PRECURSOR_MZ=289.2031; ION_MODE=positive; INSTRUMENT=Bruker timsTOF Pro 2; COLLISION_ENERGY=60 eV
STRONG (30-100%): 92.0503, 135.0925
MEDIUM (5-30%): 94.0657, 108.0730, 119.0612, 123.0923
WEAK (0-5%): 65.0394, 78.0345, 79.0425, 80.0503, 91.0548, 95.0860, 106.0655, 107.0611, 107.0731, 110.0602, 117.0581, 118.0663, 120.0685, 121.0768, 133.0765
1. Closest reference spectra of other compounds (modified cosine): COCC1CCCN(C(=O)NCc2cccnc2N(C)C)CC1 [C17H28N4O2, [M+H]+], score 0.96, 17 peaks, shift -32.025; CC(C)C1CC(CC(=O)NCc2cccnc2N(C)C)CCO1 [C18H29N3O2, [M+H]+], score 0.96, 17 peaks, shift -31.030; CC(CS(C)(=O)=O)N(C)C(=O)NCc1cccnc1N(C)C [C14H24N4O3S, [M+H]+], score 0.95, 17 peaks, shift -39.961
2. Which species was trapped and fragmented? [M+H]+
3. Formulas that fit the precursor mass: C13H25FN4O2 (-1.1 ppm), C16H24N4O (+2.8 ppm), C15H28O5 (+7.5 ppm); 9 CHNOPSFCl formulas within 10 ppm
4. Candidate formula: C16H24N4O
5. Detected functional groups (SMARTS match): urea; pyridine
6. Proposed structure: CN(C)c1ncccc1CNC(=O)NC1CC2CCC1C2
